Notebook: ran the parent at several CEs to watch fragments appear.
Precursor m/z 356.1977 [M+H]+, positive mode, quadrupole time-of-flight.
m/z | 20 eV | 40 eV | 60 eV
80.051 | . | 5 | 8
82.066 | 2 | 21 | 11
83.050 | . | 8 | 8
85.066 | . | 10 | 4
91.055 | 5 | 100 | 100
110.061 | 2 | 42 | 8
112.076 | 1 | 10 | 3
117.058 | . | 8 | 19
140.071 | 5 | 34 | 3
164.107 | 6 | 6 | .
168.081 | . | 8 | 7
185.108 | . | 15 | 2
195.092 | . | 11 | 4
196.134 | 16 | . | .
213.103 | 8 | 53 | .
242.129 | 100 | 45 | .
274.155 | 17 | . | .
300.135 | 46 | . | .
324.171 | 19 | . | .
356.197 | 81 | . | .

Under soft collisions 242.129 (C14H16N3O+) leads; under hard collisions 91.055 (C7H7+) leads.
Formula: C20H25N3O3. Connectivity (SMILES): COC1(c2nc(Cc3ccccc3)no2)CCN(C(=O)CC2CC2)CC1. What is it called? 1-[4-(3-benzyl-1,2,4-oxadiazol-5-yl)-4-methoxypiperidin-1-yl]-2-cyclopropylethan-1-one.
